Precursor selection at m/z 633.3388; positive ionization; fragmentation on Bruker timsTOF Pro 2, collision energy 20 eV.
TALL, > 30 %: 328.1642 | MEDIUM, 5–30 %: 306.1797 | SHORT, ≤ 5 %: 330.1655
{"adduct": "[2M+Na]+", "formula": "C16H23N3O3", "fragments": "328.1642 C16H23N3NaO3+"}
